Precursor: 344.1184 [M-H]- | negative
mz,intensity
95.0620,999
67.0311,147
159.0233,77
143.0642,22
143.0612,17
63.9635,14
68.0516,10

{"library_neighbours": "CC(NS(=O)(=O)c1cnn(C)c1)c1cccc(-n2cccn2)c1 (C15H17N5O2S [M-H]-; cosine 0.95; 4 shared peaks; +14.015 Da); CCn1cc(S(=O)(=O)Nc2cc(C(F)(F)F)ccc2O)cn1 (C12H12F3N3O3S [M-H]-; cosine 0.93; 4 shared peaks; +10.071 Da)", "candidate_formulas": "C16H19N5O2S (-0.8 ppm), C11H20ClN9S (+1.7 ppm), C10H25Cl2N7S (-3.6 ppm), C13H26ClFNO4P (-4.4 ppm), C16H16FN5O3 (+5.7 ppm); 63 CHNOPSFCl formulas within 10 ppm", "formula": "C16H19N5O2S", "groups": "sulfonamide; benzene ring; pyrazole", "smiles": "CCn1cc(S(=O)(=O)NC(C)c2cccc(-n3cccn3)c2)cn1", "instrument": "Bruker timsTOF Pro 2", "collision_energy": "60 eV", "ccs": "181.1"}
